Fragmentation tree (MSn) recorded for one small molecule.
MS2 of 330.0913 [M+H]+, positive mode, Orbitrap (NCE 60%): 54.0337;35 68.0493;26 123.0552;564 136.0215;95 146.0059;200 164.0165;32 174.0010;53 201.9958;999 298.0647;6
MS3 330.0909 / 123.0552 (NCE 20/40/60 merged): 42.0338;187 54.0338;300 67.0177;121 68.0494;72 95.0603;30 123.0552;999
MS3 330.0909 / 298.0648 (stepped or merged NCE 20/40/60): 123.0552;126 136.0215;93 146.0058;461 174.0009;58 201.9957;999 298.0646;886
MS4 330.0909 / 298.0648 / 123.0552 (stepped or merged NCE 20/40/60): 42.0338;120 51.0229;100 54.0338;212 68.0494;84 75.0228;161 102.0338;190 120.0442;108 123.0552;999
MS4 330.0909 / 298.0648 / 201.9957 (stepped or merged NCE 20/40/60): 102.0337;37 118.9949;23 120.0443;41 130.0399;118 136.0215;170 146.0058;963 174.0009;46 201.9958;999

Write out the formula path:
C16H16N3O3S+, minus C10H9NO2S gives C6H7N2O+
C16H16N3O3S+, minus CH4O gives C15H12N3O2S+, minus C9H5NOS gives C6H7N2O+
C16H16N3O3S+, minus CH4O gives C15H12N3O2S+, minus C5H8N2 gives C10H4NO2S+
What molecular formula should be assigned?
C16H15N3O3S
Annotated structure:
COC(=O)c1sc2ccccc2c1NC(=O)c1c(C)cnn1C
